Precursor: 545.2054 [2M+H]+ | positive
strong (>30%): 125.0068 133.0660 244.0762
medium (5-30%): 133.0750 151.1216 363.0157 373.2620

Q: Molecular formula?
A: C15H16N2OS
Q: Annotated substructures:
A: amide, secondary amine, benzene ring, thiophene
Q: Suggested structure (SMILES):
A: Cc1ccsc1C(=O)Nc1ccc2c(c1)CNCC2
Q: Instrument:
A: Bruker timsTOF Pro 2
Q: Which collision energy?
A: 60 eV
Q: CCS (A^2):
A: 228.7
